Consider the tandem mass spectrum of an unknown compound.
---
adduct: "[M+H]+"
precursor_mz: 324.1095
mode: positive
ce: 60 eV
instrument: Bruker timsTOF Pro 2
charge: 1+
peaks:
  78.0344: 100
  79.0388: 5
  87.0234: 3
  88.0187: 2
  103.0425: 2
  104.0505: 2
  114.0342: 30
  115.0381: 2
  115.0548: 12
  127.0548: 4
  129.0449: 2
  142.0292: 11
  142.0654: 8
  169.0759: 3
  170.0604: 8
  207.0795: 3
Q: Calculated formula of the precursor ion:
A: C16H14N5O3+
Q: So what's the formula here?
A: C16H13N5O3
Q: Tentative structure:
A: COC(=O)c1cn(-c2cccc(NC(=O)c3ccccn3)c2)nn1
